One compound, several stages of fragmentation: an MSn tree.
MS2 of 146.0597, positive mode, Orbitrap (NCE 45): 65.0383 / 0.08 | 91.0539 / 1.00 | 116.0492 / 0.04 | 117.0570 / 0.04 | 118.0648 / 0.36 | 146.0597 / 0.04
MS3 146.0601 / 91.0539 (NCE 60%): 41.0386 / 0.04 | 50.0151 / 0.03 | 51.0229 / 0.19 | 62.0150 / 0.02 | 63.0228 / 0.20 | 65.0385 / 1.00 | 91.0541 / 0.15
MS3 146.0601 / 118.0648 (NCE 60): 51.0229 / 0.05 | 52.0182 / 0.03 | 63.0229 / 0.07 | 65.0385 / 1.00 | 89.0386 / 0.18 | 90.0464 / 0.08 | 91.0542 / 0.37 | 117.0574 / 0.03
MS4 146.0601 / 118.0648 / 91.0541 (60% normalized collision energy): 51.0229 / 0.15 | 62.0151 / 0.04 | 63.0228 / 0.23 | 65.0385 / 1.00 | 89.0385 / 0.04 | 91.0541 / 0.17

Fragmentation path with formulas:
C9H8NO+, minus C2HNO gives C7H7+
C9H8NO+, minus CO gives C8H8N+, minus CHN gives C7H7+
Selected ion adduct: [M+H-H2O]+
Neutral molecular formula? C9H9NO2
SMILES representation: O=C(O)c1cccc2c1NCC2
